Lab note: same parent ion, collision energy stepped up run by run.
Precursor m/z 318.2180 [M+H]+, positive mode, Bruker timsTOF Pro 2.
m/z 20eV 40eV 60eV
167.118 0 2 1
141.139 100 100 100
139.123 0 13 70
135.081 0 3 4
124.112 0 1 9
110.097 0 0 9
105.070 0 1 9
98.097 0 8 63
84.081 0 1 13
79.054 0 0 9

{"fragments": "141.139 C8H17N2+, 139.123 C8H15N2+, 98.097 C6H12N+, 84.081 C5H10N+", "formula": "C18H27N3O2", "smiles": "COc1ccccc1CCNC(=O)N1CCN2CCCCC2C1"}
